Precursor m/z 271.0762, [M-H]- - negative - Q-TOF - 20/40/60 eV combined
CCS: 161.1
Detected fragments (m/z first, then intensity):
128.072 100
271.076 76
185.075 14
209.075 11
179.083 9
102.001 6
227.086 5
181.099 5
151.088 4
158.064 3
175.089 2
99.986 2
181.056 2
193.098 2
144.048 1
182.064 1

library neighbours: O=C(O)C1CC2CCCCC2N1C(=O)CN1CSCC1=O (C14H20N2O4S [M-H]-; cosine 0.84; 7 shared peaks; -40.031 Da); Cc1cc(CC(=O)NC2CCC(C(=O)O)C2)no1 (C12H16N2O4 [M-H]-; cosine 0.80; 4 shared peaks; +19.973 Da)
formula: C11H16N2O4S
groups: carboxylic acid, amide, lactam, thioether, pyrrolidine
smiles: CC1(C(=O)O)CCCN1C(=O)CN1CSCC1=O
